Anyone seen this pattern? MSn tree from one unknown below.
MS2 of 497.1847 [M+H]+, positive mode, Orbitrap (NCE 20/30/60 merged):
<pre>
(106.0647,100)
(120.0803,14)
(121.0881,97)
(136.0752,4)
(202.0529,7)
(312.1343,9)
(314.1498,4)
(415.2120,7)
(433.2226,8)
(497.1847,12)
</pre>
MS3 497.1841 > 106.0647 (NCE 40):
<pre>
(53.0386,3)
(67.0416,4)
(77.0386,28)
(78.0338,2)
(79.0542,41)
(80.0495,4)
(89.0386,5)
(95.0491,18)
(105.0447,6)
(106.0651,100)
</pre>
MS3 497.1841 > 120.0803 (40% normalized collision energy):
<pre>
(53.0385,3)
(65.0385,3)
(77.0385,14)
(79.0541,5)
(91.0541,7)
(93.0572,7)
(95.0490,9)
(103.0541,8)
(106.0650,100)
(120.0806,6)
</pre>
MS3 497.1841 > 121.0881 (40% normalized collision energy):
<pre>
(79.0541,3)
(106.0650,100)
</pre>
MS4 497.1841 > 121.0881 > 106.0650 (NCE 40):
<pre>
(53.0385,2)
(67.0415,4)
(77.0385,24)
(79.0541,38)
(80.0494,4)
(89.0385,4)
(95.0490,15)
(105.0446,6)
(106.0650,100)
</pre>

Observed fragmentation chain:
C25H29N4O5S+ -(C18H21N3O5S)-> C7H8N+
C25H29N4O5S+ -(C17H19N3O5S)-> C8H10N+
C25H29N4O5S+ -(C17H18N3O5S)-> C8H11N+ -(CH3)-> C7H8N+
Formula	C25H28N4O5S
Smiles	C1CC(=O)Nc2c(-c3ccc(OC)c(S(=O)(=O)Nc4ccc(CC)cc4)c3)c(CCC)nn2C1=O
